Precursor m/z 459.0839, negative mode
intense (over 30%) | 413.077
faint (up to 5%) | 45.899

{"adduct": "[M+HCOO]-", "formula": "C18H17F3N2O4S", "smiles": "O=C1COCC(C(=O)NCc2ccc(OC(F)(F)F)cc2)N1Cc1cccs1", "instrument": "Orbitrap ID-X", "collision_energy": "15% (normalized)"}
